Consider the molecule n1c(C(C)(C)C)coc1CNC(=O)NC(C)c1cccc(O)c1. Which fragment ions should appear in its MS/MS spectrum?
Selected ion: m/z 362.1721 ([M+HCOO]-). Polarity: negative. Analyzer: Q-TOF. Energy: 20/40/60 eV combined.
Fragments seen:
idx;mass;int
1;119.050;18
2;124.076;9
3;136.076;15
4;162.056;3
5;316.166;100
Ion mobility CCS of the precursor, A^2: 270.4
